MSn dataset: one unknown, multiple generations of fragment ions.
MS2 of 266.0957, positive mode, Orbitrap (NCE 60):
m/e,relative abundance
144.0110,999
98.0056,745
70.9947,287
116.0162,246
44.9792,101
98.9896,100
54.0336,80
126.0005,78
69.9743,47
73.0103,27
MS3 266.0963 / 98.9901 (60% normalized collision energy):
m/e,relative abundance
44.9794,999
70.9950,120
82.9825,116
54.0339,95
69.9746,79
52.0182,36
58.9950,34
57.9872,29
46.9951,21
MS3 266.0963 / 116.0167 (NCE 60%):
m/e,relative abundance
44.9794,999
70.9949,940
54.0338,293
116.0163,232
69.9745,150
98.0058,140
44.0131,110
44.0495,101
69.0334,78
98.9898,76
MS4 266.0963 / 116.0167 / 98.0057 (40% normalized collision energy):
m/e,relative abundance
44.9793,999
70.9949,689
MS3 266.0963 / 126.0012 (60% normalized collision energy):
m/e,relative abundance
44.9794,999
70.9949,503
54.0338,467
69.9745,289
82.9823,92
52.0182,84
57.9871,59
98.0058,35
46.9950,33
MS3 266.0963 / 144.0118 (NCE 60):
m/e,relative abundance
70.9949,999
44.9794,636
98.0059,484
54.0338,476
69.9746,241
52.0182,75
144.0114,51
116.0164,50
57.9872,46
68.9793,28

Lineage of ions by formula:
C12H16N3O2S+, minus C7H12N2O gives C5H4NOS+
Q: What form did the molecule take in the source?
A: [M+H]+
Q: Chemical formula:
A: C12H15N3O2S
Q: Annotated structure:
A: N1(C(=O)c2cc(C)sn2)CCC2(CNC(=O)C2)C1
